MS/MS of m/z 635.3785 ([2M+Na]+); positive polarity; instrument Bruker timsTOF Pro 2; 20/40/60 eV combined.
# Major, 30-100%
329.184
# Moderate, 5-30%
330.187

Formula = C17H26N2O3
Fragments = 329.184 C17H26N2NaO3+
